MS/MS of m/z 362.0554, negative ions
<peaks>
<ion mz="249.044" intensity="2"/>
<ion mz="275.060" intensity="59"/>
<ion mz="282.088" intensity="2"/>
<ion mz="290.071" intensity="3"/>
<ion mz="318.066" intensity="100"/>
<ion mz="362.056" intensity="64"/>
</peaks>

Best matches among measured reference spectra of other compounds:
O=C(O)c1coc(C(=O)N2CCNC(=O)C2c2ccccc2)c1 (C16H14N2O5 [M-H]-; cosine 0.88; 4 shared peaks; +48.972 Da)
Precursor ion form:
[M-H]-
Which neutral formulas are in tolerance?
C16H14ClN3O5 (+1.3 ppm), C12H7F2N9O3 (-3.6 ppm), C14H18FNO5S2 (+4.5 ppm), C10H14F4N3O5P (+5.4 ppm), C15H14F4NO3P (-5.7 ppm); 122 CHNOPSFCl formulas within 10 ppm
Chemical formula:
C16H14ClN3O5
Fragmentation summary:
318.066 C15H13ClN3O3-, 290.071 C14H13ClN3O2-, 275.060 C14H12ClN2O2-
Which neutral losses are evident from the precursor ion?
CO2 (carbon dioxide) to 318.066
Hydrogen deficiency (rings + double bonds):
11
Which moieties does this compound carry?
carboxylic acid; amide; urea; benzene ring; furan; aryl chloride
Report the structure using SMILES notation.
O=C(NCc1ccc(C(=O)O)o1)c1ccc(Cl)c(N2CCNC2=O)c1
MS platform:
Bruker timsTOF Pro 2
Energy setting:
20 eV
Collision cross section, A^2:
178.1
